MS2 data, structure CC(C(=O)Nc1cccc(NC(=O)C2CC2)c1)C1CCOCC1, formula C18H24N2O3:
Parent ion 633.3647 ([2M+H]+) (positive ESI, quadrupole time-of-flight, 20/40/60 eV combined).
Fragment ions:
317.187; 1.00 C18H25N2O3+ | 177.102; 0.99 C10H13N2O+ | 170.086; 0.08 C11H10N2+ | 170.080; 0.04 | 142.085; 0.06 C7H12NO2+ | 141.091; 0.26 C8H13O2+ | 97.066; 0.16 C6H9O+ | 83.049; 0.20 C5H7O+ | 69.071; 0.05 C5H9+
